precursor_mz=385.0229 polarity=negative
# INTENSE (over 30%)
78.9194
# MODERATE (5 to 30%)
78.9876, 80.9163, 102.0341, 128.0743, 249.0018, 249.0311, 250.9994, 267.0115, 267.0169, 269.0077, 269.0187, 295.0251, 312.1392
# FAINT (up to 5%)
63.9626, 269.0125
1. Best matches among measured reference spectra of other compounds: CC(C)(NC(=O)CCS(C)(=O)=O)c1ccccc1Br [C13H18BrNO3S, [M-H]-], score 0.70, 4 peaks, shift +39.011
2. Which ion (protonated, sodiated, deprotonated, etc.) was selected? [M-H]-
3. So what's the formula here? C15H19BrN2O3S
4. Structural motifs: amide; sulfone; tertiary amine; benzene ring; aryl bromide
5. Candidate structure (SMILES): O=C(CN1CCS(=O)(=O)CC1)NC1(c2ccc(Br)cc2)CC1
6. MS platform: Bruker timsTOF Pro 2
7. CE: 40 eV
8. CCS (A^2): 180.8
